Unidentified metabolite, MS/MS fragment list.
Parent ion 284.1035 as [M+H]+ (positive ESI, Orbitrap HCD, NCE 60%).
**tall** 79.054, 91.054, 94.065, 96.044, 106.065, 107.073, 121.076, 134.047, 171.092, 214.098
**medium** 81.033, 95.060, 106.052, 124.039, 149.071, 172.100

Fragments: 91.054 C7H7+, 81.033 C5H5O+, 79.054 C6H7+
Formula: C15H13N3O3
Groups: phenol, benzene ring
Smiles: Cc1ccc(-n2c(-c3ccc(O)cc3O)n[nH]c2=O)cc1
